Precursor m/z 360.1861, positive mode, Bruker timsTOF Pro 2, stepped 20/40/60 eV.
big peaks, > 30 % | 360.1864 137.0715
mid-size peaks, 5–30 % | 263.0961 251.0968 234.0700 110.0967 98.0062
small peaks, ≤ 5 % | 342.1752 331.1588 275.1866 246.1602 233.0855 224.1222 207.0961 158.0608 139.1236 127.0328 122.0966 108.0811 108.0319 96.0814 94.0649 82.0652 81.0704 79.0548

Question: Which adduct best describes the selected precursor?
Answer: [M+H]+
Question: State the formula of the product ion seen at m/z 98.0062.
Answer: C4H4NS+
Question: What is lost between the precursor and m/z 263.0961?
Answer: C6H11N
Question: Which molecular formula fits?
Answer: C18H25N5OS
Question: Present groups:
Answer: amide; secondary amine; piperidine; pyrazole; thiazole
Question: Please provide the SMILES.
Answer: CCCc1cc(C(=O)N(Cc2nccs2)C2CC23CCNCC3)[nH]n1
Question: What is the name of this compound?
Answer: N-{6-azaspiro[2.5]octan-1-yl}-3-propyl-N-[(1,3-thiazol-2-yl)methyl]-1H-pyrazole-5-carboxamide
